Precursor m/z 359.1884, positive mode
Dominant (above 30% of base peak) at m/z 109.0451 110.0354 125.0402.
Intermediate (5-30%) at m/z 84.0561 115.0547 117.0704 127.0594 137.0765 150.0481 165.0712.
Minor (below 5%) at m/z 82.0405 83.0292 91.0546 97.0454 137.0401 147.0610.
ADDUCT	[M+H]+
FORMULA	C19H23FN4O2
DIAGNOSTIC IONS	109.0451 = fluorobenzyl; 91.0546 = benzyl/tropylium
SMILES	CC(C1CC1)n1cc(NC(=O)NC2CCCOc3cc(F)ccc32)cn1
NAME	3-[1-(1-cyclopropylethyl)-1H-pyrazol-4-yl]-1-(8-fluoro-2,3,4,5-tetrahydro-1-benzoxepin-5-yl)urea
INSTRUMENT	Bruker timsTOF Pro 2
COLLISION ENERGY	60 eV
CCS	196.5
